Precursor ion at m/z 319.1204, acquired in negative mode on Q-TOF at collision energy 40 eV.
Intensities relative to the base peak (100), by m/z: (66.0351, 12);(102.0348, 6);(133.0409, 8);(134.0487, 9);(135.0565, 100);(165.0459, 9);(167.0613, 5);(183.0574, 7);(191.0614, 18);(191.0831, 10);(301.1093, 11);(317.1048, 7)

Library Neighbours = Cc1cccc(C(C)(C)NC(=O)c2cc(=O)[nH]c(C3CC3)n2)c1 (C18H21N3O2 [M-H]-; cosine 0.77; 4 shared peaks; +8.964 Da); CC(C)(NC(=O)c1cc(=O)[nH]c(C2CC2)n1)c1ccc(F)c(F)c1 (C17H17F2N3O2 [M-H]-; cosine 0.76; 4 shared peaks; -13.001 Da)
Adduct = [M-H]-
Formula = C18H16N4O2
Fragments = 301.1093 C18H13N4O-; 165.0459 C11H5N2-; 135.0565 C7H7N2O-; 134.0487 C7H6N2O-; 66.0351 C4H4N-
Groups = amide, nitrile, benzene ring, pyrimidine
Smiles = O=c1cc(C(=O)NC2(c3cccc(C#N)c3)CC2)nc(C2CC2)[nH]1
